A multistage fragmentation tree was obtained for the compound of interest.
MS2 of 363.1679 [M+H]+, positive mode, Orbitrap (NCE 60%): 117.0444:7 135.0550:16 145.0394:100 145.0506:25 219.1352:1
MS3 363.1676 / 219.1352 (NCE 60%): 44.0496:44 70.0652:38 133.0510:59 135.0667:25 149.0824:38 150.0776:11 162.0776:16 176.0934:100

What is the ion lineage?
C18H19N8O+, minus C8H4N2O gives C10H15N6+
1. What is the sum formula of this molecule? C18H18N8O
2. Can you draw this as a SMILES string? Cn1ncc2c(N3CCN(C(=O)c4ccc5nc[nH]c5c4)CC3)ncnc21
